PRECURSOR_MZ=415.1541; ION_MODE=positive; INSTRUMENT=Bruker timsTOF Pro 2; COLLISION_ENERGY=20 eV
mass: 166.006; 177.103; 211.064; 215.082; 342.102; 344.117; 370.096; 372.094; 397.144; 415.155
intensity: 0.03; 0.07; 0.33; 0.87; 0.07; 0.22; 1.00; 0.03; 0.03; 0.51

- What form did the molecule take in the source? [M+H]+
- Which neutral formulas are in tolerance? C14H29Cl2N6O2P (+0.4 ppm), C13H25Cl2FN8O2 (+1.6 ppm), C17H16F2N10O (-2.0 ppm), C21H23ClN4O3 (+2.3 ppm), C14H17F3N10O2 (-4.8 ppm); 177 CHNOPSFCl formulas within 10 ppm
- Neutral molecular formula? C21H23ClN4O3
- Exercise: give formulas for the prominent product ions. 370.096 C19H17ClN3O3+; 344.117 C18H19ClN3O2+; 342.102 C18H17ClN3O2+; 211.064 C10H12ClN2O+; 177.103 C10H13N2O+
- So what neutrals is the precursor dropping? C2H7N (dimethylamine or ethylamine) to 370.096
- Putative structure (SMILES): c1ccc2c(c1)NC(=O)CC(C)N2C(=O)CNc1cc(Cl)ccc1C(=O)NCC
